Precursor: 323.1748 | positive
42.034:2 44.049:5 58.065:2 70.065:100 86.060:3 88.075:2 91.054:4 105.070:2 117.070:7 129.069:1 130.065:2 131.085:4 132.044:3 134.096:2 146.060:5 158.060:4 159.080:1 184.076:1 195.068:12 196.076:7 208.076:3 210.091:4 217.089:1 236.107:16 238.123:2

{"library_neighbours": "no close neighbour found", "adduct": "[M+H]+", "formula": "C20H22N2O2", "fragments": "236.107 C16H14NO+; 195.068 C13H9NO+; 70.065 C4H8N+", "class": "Alkaloids and derivatives > Gelsemium alkaloids", "np_class": "Alkaloids / Tryptophan alkaloids", "name": "Gelsemine", "smiles": "C=CC12CN(C)C3C4COC(CC41)C1(C(=O)Nc4ccccc41)C32", "reported_from": "Gelsemium elegans, Gelsemium sempervirens", "instrument": "Orbitrap ID-X", "collision_energy": "NCE 60"}
